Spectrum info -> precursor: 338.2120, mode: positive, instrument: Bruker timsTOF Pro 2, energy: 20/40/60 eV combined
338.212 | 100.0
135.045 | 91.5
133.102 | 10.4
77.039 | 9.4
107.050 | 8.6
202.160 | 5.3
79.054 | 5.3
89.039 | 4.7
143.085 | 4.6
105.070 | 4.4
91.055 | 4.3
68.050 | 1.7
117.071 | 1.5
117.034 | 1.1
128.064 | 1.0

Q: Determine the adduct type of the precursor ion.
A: [M+H]+
Q: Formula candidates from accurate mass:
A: C14H29ClFN5O (+0.8 ppm), C22H27NO2 (+1.6 ppm), C17H28ClN5 (+4.2 ppm), C15H32FN3S2 (+7.6 ppm), C11H27N7O5 (-7.8 ppm); 23 CHNOPSFCl formulas within 10 ppm
Q: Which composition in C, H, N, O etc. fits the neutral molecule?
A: C22H27NO2
Q: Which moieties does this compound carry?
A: carboxylic acid; tertiary amine; benzene ring; pyrrolidine
Q: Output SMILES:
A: CC(C)c1ccc(CC2CCN(Cc3cccc(C(=O)O)c3)C2)cc1
